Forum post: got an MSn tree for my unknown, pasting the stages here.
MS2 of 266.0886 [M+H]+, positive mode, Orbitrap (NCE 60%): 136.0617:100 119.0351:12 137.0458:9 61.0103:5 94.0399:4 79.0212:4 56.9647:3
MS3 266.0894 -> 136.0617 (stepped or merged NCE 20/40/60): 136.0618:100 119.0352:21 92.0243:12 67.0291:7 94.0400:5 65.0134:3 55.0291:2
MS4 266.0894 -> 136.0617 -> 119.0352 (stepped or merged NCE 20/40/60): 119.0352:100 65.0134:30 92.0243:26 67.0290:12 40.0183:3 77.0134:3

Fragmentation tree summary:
C10H12N5O4+ -(C5H6O4)-> C5H6N5+ -(H3N)-> C5H3N4+
1. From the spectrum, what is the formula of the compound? C10H11N5O4
2. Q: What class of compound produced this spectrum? Organoheterocyclic compounds > Imidazopyrimidines > Purines and purine derivatives
3. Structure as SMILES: Nc1ncnc2c1ncn2C(C=O)OC(C=O)CO
4. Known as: Adenosine dialdehyde
